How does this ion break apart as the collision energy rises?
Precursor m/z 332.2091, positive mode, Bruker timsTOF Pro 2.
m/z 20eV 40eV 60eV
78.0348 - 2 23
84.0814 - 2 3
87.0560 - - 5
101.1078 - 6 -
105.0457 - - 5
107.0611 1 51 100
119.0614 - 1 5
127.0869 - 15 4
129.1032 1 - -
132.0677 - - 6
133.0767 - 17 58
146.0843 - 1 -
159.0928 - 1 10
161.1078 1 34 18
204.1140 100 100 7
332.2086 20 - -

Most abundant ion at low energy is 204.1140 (C11H14N3O+); at high energy it is 107.0611 (C6H7N2+).
ADDUCT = [M+H]+
FORMULA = C17H25N5O2
SMILES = C(C)C1C(=O)NCCN1C(=O)NC1CCN(c2ccccn2)CC1
